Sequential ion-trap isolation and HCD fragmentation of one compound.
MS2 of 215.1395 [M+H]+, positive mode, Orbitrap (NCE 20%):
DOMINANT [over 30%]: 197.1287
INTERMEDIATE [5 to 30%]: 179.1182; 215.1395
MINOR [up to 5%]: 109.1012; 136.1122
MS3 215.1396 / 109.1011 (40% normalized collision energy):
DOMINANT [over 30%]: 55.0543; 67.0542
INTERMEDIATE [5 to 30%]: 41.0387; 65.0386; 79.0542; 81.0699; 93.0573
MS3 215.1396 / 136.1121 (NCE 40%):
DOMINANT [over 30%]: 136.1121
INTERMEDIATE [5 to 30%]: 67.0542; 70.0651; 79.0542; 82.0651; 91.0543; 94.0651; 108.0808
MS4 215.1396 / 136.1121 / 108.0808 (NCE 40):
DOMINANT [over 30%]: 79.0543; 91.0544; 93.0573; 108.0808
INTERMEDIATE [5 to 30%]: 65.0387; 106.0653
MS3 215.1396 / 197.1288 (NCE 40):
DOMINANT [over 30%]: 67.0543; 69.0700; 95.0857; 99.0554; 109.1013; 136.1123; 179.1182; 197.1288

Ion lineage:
C10H19N2O3+, minus C2H6N2O3 gives C8H13+
C10H19N2O3+, minus CH5NO3 gives C9H14N+, minus C2H4 gives C7H10N+
C10H19N2O3+, minus H2O gives C10H17N2O2+
{"formula": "C10H18N2O3", "class": "Fatty acids and conjugates", "name": "d-Desthiobiotin", "smiles": "CC1NC(=O)NC1CCCCCC(=O)O"}
